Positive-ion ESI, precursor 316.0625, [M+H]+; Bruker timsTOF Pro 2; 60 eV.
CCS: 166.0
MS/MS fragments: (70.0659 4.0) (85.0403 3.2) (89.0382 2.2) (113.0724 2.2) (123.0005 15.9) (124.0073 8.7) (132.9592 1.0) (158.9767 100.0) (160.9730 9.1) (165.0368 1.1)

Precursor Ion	C13H16Cl2N3O2+
Fragments	158.9767 C7H5Cl2+, 124.0073 C7H5Cl+, 123.0005 C7H4Cl+
Diagnostic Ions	70.0659 = pyrrolinium (proline/pyrrolidine immonium)
Formula	C13H15Cl2N3O2
Rdbe	7
Groups	amide, urea, benzene ring, pyrrolidine, aryl chloride
Smiles	NC(=O)N1CCC(NC(=O)Cc2cccc(Cl)c2Cl)C1
